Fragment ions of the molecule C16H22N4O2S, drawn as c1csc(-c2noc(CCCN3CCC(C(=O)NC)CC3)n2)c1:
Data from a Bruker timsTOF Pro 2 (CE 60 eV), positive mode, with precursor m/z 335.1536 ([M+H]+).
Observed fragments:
[79.029,0.04] "C4H3N2+"
[82.065,0.04] "C5H8N+"
[95.991,0.14]
[96.081,0.06] "C6H10N+"
[98.060,0.08] "C5H8NO+"
[112.076,0.04] "C6H10NO+"
[123.001,1.00] "C5H3N2S+"
[124.077,0.04] "C7H10NO+"
[150.997,0.60] "C6H3N2OS+"
[152.107,0.04] "C9H14NO+"
[165.049,0.04] "C8H9N2S+"
[193.044,0.08] "C9H9N2OS+"
CCS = 173.7
